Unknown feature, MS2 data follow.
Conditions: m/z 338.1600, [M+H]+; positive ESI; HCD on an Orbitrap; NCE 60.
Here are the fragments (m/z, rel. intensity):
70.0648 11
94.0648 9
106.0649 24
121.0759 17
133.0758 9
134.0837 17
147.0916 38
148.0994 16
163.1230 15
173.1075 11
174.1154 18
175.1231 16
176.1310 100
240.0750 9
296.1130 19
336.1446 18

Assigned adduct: [M+H]+. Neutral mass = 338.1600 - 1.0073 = 337.1527 Da.
Note: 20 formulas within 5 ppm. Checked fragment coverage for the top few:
C13H19F4N5O +0.4 ppm, 74%
C11H24FN7S2 +2.5 ppm, 77%
C9H21FN9O2P -3.7 ppm, 72%
C16H18F3N5 +3.8 ppm, 85%
C16H18F3N5 was retained as the molecular formula: +3.8 ppm, RDBE 9, best fragment agreement.
Main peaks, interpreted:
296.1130 C13H13F3N5+, loss of C3H6
175.1231 C11H15N2+, loss of C5H4F3N3
173.1075 C11H13N2+, loss of C5H6F3N3
163.1230 C10H15N2+, loss of C6H4F3N3
147.0916 C9H11N2+, loss of C7H8F3N3
121.0759 C7H9N2+, loss of C9H10F3N3
106.0649 C7H8N+, loss of C9H11F3N4
94.0648 C6H8N+, loss of C10H11F3N4
70.0648 C4H8N+, loss of C12H11F3N4; pyrrolinium (proline/pyrrolidine immonium)
Cleaved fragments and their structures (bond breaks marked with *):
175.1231 *Cc1cc(C)nc(N2CCCC2)c1
173.1075 *Cc1cc(C)nc(N2CCCC2)c1
163.1230 *c1cc(C)nc(N2CCCC2)c1
147.0916 *c1cc(*)nc(N2CCCC2)c1
With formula C16H18F3N5, the structure that explains the spectrum is Cc1cc(CNc2nccc(C(F)(F)F)n2)cc(N2CCCC2)n1.
